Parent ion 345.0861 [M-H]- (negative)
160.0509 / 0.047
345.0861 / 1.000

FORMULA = C15H15ClN6O2
PRECURSOR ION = C15H14ClN6O2-
FRAGMENTS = 160.0509 C8H6N3O-
GROUPS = amide; pyrazole; pyrimidine; aryl chloride
SMILES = CCn1cc(Cl)c(C(=O)N2CCc3nc4cc[nH]n4c(=O)c3C2)n1
INSTRUMENT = Orbitrap ID-X
COLLISION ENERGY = 20% (normalized)
